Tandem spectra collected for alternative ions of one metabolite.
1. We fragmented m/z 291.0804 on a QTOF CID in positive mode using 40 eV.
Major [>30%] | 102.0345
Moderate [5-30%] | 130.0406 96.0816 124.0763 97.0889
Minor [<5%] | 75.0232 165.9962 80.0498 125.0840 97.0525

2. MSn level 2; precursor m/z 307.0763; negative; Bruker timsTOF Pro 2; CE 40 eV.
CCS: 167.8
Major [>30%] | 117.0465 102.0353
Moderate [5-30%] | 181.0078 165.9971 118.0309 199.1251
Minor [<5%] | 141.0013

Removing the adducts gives 308.0837 from 291.0804 as [M+H-H2O]+, 308.0836 from 307.0763 as [M-H]-.
So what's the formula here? C14H16N2O4S
For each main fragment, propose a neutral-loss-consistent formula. from the [M-H]- precursor, 181.0078 C7H5N2O2S-, 165.9971 C7H4NO2S-, 141.0013 C6H5O2S-, 102.0353 C7H4N-
Can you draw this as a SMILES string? c1ccc(C#N)c(S(=O)(=O)N2CCCC2CCC(=O)O)c1
